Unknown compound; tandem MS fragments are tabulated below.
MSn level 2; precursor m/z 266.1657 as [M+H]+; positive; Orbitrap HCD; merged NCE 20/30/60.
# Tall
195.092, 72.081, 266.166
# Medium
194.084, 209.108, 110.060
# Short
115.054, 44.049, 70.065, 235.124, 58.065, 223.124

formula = C17H19N3
class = Organoheterocyclic compounds / Piperazinoazepines
smiles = CN1CCN2c3ncccc3Cc3ccccc3C2C1
name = mirtazapine
